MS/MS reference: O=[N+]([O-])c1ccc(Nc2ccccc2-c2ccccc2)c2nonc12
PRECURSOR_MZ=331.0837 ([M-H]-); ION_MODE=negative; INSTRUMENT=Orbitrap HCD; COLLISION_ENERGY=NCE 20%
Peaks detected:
45.993 2%; 116.025 100%; 119.025 5%; 136.999 3%; 162.018 15%; 193.077 7%; 208.051 27%; 271.087 5%; 284.082 39%; 285.090 52%; 301.085 5%; 331.082 81%
